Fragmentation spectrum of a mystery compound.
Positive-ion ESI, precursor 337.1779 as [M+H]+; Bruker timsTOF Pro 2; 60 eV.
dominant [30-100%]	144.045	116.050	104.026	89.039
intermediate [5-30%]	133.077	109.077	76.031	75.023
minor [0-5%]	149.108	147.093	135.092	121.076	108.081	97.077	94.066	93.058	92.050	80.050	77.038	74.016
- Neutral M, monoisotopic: 336.1699
- Give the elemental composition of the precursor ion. C18H21N6O+
- Top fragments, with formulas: 144.045 C9H6NO+; 133.077 C8H9N2+; 116.050 C8H6N+; 109.077 C6H9N2+; 93.058 C6H7N+; 89.039 C7H5+; 76.031 C6H4+; 75.023 C6H3+
- Deduce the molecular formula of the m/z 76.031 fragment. C6H4+
- Interpret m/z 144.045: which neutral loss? C9H15N5
- Key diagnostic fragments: 77.038 = phenyl
- What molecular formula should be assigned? C18H20N6O
- Degrees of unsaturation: 12
- Substructure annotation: amide; benzene ring; pyrrolidine; pyrazole
- Propose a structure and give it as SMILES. Cc1n[nH]c(C)c1C1CCCN1C(=O)c1ccc(-n2ccnn2)cc1
